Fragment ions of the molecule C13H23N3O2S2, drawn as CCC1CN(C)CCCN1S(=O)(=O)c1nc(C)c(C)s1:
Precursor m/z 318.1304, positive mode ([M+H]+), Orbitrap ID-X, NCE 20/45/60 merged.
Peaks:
strong (>30%): 58.065 [C3H8N+] 72.081 [C4H10N+] 318.130 [C13H24N3O2S2+]
medium (5-30%): 70.065 [C4H8N+] 84.081 [C5H10N+] 86.096 [C5H12N+] 98.096 [C6H12N+] 100.112 [C6H14N+] 114.037 [C5H8NS+] 141.139 [C8H17N2+] 193.994 205.101 [C8H17N2O2S+]
